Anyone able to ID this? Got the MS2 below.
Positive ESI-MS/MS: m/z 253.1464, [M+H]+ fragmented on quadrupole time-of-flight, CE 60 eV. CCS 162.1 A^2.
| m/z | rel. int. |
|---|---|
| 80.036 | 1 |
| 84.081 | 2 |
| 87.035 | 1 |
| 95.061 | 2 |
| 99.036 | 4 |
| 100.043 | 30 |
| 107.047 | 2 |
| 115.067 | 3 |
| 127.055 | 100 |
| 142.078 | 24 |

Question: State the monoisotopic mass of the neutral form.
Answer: 252.1386
Question: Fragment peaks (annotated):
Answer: 142.078 C6H9FN3+; 99.036 C4H4FN2+
Question: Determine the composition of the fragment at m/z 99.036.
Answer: C4H4FN2+
Question: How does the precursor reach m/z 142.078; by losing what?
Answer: C6H9NO
Question: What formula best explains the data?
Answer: C12H17FN4O
Question: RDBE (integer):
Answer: 6
Question: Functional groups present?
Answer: lactam, pyrimidine, aryl fluoride
Question: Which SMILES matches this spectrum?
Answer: CCc1ncnc(NC2CCC(=O)NC2C)c1F
